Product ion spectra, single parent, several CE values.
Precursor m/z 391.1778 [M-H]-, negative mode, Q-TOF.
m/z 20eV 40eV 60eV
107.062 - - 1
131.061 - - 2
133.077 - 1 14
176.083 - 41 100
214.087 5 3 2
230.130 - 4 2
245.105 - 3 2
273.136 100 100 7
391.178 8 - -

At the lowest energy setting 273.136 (C14H17N4O2-) is the base peak; at the highest, 176.083 (C9H10N3O-) is.
1. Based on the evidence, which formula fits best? C22H24N4O3
2. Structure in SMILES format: O=C(Nc1cccc(N2CCNC2=O)c1)C1CCCN1C(=O)Cc1ccccc1
